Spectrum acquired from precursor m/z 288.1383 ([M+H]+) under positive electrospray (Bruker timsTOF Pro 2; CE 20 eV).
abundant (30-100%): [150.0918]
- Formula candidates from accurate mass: C12H21N3O3S (+2.3 ppm), C10H23F2N3S2 (+3.1 ppm), C10H23FNO5P (+4.3 ppm), C13H22NO4P (+8.3 ppm); 25 CHNOPSFCl formulas within 10 ppm
- Anyone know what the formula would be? C12H21N3O3S
- Write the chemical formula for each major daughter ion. 150.0918 C9H12NO+
- Number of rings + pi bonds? 4
- Resolved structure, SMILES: CCn1c(C)cc(C(=O)NCC(C)S(N)(=O)=O)c1C
